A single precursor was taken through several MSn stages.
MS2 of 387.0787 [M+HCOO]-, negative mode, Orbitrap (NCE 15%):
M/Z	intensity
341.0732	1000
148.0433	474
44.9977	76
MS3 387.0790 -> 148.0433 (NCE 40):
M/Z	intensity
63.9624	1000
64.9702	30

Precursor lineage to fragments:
C16H20ClN2O5S- -(C11H10ClNO3)-> C5H10NO2S-
formula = C15H19ClN2O3S
smiles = C1CN(C(=O)NC2CCc3c(Cl)cccc32)CCCS1(=O)=O
